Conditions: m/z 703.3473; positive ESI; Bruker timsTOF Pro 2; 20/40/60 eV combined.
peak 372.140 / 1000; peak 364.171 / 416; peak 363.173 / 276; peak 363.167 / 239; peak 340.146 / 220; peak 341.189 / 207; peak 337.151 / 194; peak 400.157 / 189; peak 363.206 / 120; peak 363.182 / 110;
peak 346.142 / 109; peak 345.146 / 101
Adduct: [2M+Na]+
Formula: C20H24N2O3
Name: methyl 1-[1-(2-phenylethyl)-1H-pyrrole-2-carbonyl]piperidine-4-carboxylate
Smiles: c1ccc(CCn2cccc2C(=O)N2CCC(C(=O)OC)CC2)cc1
